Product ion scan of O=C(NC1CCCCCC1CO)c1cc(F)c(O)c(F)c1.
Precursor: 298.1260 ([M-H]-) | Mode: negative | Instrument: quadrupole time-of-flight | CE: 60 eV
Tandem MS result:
(156.0271 2) "C7H4F2NO-"
(154.0108 19) "C7H2F2NO-"
(129.0157 100) "C6H3F2O-"
(128.0080 28) "C6H2F2O-"
(109.0096 10) "C6H2FO-"
(108.0020 2) "C6HFO-"
(100.0128 4) "C5H2F2-"
(89.0033 15) "C6HO-"
